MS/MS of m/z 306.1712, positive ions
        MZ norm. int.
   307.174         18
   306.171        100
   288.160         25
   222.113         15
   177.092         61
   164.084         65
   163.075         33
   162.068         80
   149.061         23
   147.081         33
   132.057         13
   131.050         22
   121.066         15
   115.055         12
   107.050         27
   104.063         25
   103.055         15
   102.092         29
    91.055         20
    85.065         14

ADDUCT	[M+H]+
CANDIDATE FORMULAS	C17H23NO4 (+4.0 ppm), C12H21F2N5O2 (-7.9 ppm), C12H23F4NO3 (+8.2 ppm); 19 CHNOPSFCl formulas within 10 ppm
FORMULA	C17H23NO4
DIAGNOSTIC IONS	91.055 = benzyl/tropylium
SMILES	CC=Cc1ccc(OCC(=O)NCC2CCCO2)c(OC)c1
NAME	2-[2-methoxy-4-(prop-1-en-1-yl)phenoxy]-N-[(oxolan-2-yl)methyl]acetamide
INSTRUMENT	Bruker timsTOF Pro 2
COLLISION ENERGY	20/40/60 eV combined
CCS	175.2
